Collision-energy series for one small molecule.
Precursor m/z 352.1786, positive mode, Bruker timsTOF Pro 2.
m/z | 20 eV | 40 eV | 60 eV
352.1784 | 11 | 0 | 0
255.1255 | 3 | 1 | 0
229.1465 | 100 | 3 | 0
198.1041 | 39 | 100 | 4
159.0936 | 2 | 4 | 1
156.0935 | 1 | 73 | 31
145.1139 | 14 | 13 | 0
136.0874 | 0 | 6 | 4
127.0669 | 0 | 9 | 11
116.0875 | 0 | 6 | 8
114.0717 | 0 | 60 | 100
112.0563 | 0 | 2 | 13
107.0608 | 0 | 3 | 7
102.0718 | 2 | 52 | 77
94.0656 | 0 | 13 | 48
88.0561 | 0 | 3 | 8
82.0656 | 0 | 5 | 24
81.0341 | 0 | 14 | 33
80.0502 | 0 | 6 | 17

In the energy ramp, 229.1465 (C10H18FN4O+) starts as the base peak and 114.0717 (C6H9FN+) ends as it.
Question: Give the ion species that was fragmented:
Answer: [M+H]+
Question: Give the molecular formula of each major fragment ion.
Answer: 229.1465 C10H18FN4O+, 198.1041 C9H13FN3O+, 156.0935 C7H11FN3+, 145.1139 C7H14FN2+, 127.0669 C6H8FN2+, 114.0717 C6H9FN+, 112.0563 C6H7FN+, 102.0718 C5H9FN+
Question: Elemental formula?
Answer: C16H22FN5O3
Question: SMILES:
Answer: Cc1nc(CN2CC(F)CC2CN(C)C(=O)NCc2ccoc2)no1
